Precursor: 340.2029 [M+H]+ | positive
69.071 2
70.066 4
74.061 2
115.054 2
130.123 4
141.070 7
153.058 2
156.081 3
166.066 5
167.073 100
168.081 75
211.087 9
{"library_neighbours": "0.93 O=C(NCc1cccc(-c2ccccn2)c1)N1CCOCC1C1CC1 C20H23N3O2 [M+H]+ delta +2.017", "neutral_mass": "339.1947", "formula": "C20H25N3O2", "fragments": "211.087 C13H11N2O+; 168.081 C12H10N+; 167.073 C12H9N+; 166.066 C12H8N+; 70.066 C4H8N+", "smiles": "CCC1(C)CN(C(=O)NCc2cccc(-c3ccccn3)c2)CCO1", "instrument": "Bruker timsTOF Pro 2", "collision_energy": "60 eV", "ccs": "180.0"}
